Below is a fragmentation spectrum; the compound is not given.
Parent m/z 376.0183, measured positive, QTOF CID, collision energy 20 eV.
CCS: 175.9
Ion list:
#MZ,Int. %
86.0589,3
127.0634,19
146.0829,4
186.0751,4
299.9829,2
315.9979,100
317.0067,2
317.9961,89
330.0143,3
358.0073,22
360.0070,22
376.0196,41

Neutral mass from [M+H]+: 376.0183 - 1.0073 = 375.0110 Da.
Allowing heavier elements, C14H15BrFNO5 fits at -2.0 ppm (RDBE 7).
Taking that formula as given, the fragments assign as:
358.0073 C14H14BrFNO4+, loss of water (H2O)
330.0143 C13H14BrFNO3+, loss of formic acid (or H2O + CO) (CH2O2)
315.9979 C12H12BrFNO3+, loss of acetic acid (C2H4O2)
186.0751 C8H12NO4+, loss of C6H4BrFO
146.0829 C6H12NO3+, loss of C8H4BrFO2
127.0634 C6H9NO2+, loss of C8H7BrFO3
86.0589 C4H8NO+, loss of C10H8BrFO4
Bond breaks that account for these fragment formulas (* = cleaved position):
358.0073 *C(=O)CC1CN(C(=O)COc2ccc(Br)cc2F)CCO1
330.0143 *CC1CN(C(=O)COc2ccc(Br)cc2F)CCO1
315.9979 *C1CN(C(=O)COc2ccc(Br)cc2F)CCO1
186.0751 *CC(=O)N1CCOC(CC(=O)O)C1
The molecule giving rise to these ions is O=C(O)CC1CN(C(=O)COc2ccc(Br)cc2F)CCO1 (C14H15BrFNO5).
